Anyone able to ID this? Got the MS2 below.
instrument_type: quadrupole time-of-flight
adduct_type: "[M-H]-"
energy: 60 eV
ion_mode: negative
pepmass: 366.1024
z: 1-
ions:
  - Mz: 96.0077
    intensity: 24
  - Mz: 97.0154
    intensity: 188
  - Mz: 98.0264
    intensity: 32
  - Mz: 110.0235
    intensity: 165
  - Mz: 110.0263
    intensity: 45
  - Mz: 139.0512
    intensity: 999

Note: [M-H]- assumed; M = 366.1024 + 1.0073 = 367.1097 Da.
109 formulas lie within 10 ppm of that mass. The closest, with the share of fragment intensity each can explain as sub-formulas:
C10H21N7O4S2 +0.1 ppm, 100%
C17H19ClFN3O3 -0.6 ppm, 100%
C15H15F2N5O4 +1.3 ppm, 100%
Both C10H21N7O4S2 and C17H19ClFN3O3 rationalize the MS/MS pattern to the same extent, and the correct formula is C17H19ClFN3O3 (-0.6 ppm, RDBE 9).
Can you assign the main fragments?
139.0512 C6H7N2O2-, loss of C11H11ClFNO
110.0235 C5H4NO2-, loss of C12H14ClFN2O
Which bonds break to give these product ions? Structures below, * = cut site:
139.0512 *N1CC2C(=O)NC(=O)C2C1
Confirmed: N(CC(C)(C)c1c(F)cccc1Cl)C(=O)N1CC2C(=O)NC(=O)C2C1 (C17H19ClFN3O3).
